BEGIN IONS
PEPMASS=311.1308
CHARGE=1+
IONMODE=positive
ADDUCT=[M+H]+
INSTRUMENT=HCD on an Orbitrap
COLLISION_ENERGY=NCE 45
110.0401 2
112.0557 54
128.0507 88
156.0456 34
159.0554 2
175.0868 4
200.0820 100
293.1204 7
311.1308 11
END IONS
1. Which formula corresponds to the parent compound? C17H15FN4O
2. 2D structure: n1c(C(=O)Nc2cc(C)nn2-c2ccccc2)ccc(F)c1C
